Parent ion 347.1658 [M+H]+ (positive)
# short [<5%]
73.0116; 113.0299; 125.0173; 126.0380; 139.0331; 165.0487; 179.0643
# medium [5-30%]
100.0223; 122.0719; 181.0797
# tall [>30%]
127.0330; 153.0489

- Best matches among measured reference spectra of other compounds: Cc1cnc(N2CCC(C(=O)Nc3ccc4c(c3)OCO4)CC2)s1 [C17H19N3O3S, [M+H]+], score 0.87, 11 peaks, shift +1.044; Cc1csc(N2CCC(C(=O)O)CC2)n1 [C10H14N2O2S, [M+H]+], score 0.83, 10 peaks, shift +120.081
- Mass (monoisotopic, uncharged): 346.1576
- What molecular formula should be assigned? C16H22N6OS
- Assign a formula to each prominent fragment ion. 153.0489 C7H9N2S+, 127.0330 C5H7N2S+, 122.0719 C6H8N3+
- What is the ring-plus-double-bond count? 9
- Resolved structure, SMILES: C(CNC(=O)C1CCN(c2nc(C)cs2)CC1)Nc1ncccn1
- Which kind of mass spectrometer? Bruker timsTOF Pro 2
- Which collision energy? 60 eV
- CCS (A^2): 171.4
